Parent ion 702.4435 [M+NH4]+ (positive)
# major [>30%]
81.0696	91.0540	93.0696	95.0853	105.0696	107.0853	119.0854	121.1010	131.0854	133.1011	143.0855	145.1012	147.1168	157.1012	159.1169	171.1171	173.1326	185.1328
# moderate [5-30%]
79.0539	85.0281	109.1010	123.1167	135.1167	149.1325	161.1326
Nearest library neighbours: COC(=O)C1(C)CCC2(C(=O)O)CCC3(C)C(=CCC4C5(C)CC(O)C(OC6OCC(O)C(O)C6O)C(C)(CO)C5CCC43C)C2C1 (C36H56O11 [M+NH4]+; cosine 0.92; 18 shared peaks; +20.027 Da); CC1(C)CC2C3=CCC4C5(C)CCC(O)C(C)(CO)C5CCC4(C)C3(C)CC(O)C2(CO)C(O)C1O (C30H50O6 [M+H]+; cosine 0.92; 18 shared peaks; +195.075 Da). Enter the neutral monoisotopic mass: 684.4085. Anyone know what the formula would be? C36H60O12. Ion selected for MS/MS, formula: C36H64NO12+. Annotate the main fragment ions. 159.1169 C12H15+, 145.1012 C11H13+, 131.0854 C10H11+, 121.1010 C9H13+, 119.0854 C9H11+, 107.0853 C8H11+, 105.0696 C8H9+, 93.0696 C7H9+. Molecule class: Terpene glycosides. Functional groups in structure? ester, alcohol, glycoside, steroid-type tetracycle. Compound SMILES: C(=O)(OC1OC(CO)C(O)C(O)C1O)C1(C)C(O)CC(O)C23CC24CCC2(C)C(C(C)CC(O)C(O)C(C)(C)O)CCC2(C)C4CCC13. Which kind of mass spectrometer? Orbitrap ID-X. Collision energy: NCE 60%.
